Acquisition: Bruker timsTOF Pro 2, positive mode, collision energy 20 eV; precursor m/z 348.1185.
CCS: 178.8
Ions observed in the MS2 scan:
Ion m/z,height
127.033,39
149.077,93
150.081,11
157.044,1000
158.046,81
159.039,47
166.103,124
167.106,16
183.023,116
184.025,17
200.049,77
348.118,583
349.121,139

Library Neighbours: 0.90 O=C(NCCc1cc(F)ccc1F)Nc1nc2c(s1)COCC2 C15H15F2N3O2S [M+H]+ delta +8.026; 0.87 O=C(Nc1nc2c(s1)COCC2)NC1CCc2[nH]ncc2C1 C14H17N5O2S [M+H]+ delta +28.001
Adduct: [M+H]+
Formula: C17H18FN3O2S
Smiles: O=C(NCC1(c2cccc(F)c2)CC1)Nc1nc2c(s1)COCC2
